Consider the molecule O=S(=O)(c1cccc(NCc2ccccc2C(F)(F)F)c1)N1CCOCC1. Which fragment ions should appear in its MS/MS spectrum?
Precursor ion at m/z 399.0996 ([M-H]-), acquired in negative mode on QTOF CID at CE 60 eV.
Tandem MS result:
dominant (30-100%) at m/z 145.0256.
intermediate (5-30%) at m/z 150.0225 [C4H8NO3S-],150.0261 [C7H6N2S-].
CCS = 184.7
